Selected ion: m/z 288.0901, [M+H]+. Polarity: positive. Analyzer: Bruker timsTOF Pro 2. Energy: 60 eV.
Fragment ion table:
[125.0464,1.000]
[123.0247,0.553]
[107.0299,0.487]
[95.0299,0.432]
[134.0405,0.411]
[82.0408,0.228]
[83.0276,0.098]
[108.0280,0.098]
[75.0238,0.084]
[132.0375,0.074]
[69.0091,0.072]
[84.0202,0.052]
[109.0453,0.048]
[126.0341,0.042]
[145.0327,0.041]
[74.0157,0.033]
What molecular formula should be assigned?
C13H10FN5O2
Give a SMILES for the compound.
Cc1nc(NC(=O)c2cc(-c3ccccc3F)on2)n[nH]1
